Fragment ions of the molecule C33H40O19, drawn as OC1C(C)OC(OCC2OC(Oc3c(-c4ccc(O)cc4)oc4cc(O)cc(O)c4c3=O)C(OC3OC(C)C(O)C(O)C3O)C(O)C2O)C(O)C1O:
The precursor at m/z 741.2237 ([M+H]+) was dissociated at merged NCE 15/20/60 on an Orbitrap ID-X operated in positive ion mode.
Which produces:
**Abundant [30-100%]** 287.0554
**Less abundant [5-30%]** 71.0488 85.0281 129.0544 449.1086
**Low abundance [0-5%]** 147.0651 153.0180 293.1237
